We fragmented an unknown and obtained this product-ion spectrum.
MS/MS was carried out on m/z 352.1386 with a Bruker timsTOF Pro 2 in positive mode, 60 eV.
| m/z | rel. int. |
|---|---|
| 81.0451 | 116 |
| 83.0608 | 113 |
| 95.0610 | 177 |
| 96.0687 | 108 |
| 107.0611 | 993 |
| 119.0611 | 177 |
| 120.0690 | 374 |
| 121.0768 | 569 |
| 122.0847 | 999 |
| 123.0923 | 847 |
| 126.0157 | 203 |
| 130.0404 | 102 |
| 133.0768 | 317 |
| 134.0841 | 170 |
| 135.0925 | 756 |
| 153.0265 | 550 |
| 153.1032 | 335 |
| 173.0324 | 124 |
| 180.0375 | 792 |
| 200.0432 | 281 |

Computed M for [M+H]+: 352.1386 - 1.0073 = 351.1313
formula_candidates=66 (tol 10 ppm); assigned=C16H16F3N5O; error=+1.8 ppm; rdbe=10
Key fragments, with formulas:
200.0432 C8H5F3N3+, loss of C8H12N2O
173.0324 C7H4F3N2+, loss of C9H13N3O
153.1032 C8H13N2O+, loss of C8H4F3N3
83.0608 C4H7N2+, loss of C12H10F3N3O
81.0451 C4H5N2+, loss of C12H12F3N3O
Fragment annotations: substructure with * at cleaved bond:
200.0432 *CNc1nc(C(F)(F)F)ccc1C#N
173.0324 *c1nc(C(F)(F)F)ccc1C#N
153.1032 *C1CCOC1c1nccn1C
83.0608 *c1nccn1C
The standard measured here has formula C16H16F3N5O and structure O1CCC(CNc2nc(C(F)(F)F)ccc2C#N)C1c1nccn1C.
